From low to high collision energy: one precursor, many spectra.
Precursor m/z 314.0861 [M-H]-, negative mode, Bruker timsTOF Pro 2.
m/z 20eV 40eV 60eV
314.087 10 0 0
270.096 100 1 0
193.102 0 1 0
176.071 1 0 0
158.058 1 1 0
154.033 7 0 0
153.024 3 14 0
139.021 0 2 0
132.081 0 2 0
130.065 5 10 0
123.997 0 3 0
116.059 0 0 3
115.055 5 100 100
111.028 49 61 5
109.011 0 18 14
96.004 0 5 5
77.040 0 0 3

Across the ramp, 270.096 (C16H16NOS-) is the base peak at the low end and 115.055 (C9H7-) at the high end.
Q: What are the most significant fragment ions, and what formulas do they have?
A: 270.096 C16H16NOS-, 153.024 C7H7NOS-, 115.055 C9H7-, 111.028 C6H7S-, 109.011 C6H5S-
Q: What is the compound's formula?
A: C17H17NO3S
Q: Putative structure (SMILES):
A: N(C(=O)Cc1ccc(C)s1)C1CC(C(=O)O)c2ccccc21
